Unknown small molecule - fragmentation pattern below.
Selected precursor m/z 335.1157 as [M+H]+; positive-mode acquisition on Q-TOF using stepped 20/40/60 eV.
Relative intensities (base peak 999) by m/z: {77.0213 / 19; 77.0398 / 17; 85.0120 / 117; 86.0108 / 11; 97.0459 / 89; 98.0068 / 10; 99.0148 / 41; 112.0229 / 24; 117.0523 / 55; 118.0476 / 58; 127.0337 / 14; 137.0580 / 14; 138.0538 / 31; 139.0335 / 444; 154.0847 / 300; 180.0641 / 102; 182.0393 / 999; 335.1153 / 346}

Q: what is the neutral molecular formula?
C13H17F3N4OS
Can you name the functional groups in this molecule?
urea; piperidine; trifluoromethyl
Structure, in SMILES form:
O=C(NCc1nnc(C2CC2)s1)N1CCC(C(F)(F)F)CC1
